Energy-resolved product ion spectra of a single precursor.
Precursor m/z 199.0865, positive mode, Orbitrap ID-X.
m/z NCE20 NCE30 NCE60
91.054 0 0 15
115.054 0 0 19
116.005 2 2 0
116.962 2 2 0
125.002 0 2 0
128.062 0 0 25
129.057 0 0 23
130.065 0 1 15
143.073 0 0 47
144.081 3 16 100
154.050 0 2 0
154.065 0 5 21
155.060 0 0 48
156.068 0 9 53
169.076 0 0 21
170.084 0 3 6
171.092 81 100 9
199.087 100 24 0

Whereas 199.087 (C12H11N2O+) is the most intense fragment under gentle conditions, 144.081 (C10H10N+) prevails under harsh ones.
Q: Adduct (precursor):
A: [M+H-H2O]+
Q: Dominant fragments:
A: 171.092 C11H11N2+; 169.076 C11H9N2+; 156.068 C10H8N2+; 155.060 C10H7N2+; 154.065 C11H8N+; 144.081 C10H10N+; 143.073 C10H9N+; 130.065 C9H8N+
Q: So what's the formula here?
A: C12H12N2O2
Q: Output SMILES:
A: Cn1nc(C2CC2C(=O)O)c2ccccc21
